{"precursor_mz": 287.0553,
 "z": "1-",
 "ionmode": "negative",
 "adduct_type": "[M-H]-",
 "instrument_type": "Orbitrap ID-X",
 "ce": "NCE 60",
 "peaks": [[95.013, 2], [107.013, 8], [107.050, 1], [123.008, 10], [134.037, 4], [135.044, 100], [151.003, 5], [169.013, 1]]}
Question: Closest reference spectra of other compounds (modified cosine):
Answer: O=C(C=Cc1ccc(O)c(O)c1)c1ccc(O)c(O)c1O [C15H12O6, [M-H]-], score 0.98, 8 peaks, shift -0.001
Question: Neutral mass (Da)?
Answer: 288.0634
Question: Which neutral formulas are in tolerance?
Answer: C9H13FN6S2 (-0.5 ppm), C8H15ClF2N4OS (+0.9 ppm), C11H16F4S2 (-1.3 ppm), C15H12O6 (-2.8 ppm); 25 CHNOPSFCl formulas within 5 ppm
Question: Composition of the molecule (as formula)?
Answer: C15H12O6
Question: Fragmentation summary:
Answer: 135.044 C8H7O2-, 123.008 C6H3O3-, 107.013 C6H3O2-
Question: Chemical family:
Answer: Phenylpropanoids and polyketides > Flavonoids
Question: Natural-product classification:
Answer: Shikimates and Phenylpropanoids > Flavonoids > Flavanones
Question: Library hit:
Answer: Isookanin
Question: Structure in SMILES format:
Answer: c1(O)ccc(C2CC(=O)c3ccc(O)c(O)c3O2)cc1O
